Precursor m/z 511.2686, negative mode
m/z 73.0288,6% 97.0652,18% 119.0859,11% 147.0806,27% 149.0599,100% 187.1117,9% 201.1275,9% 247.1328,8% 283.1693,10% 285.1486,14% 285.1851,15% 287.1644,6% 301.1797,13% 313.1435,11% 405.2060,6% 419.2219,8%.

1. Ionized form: [M-H]-
2. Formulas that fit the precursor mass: C32H34F2N4 (+1.4 ppm), C28H42F2O4S (-2.6 ppm), C30H40O7 (-3.0 ppm); 101 CHNOPSFCl formulas within 5 ppm
3. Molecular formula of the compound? C30H40O7
4. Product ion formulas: 313.1435 C19H21O4-, 301.1797 C19H25O3-, 285.1851 C19H25O2-, 285.1486 C18H21O3-, 149.0599 C9H9O2-, 147.0806 C10H11O-, 119.0859 C9H11-, 97.0652 C6H9O-
5. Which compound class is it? Prenol lipids
6. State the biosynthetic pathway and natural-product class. Terpenoids; Triterpenoids; Lanostane, Tirucallane and Euphane triterpenoids
7. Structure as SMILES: CC(=CC(=O)CC(C)C(=O)O)C1CC(=O)C2(C)C3=C(C(=O)CC12C)C1(C)CCC(=O)C(C)(C)C1CC3O
8. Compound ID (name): Ganoderenic Acid D
9. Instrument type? Orbitrap ID-X
10. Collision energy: 60% (normalized)
